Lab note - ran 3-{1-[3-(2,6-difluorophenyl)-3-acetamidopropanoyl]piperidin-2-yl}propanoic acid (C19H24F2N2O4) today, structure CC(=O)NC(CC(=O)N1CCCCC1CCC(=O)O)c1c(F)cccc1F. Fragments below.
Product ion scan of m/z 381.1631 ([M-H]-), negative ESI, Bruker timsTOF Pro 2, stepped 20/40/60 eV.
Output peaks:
- big peaks [above 30% of base peak]: 156.103 [C8H14NO2-]; 322.125 [C17H18F2NO3-]; 381.162 [C19H23F2N2O4-]
- mid-size peaks [5-30%]: 93.014 [C6H2F-]; 113.020 [C6H3F2-]; 278.136 [C16H18F2NO-]
Collision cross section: 195.0
